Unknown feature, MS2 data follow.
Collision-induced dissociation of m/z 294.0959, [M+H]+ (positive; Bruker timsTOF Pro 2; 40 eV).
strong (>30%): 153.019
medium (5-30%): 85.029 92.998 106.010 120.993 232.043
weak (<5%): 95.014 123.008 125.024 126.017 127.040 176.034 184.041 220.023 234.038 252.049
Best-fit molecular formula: C12H14F3NO4
Proposed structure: COC(=O)c1coc(C(=O)N(CC(F)(F)F)C(C)C)c1
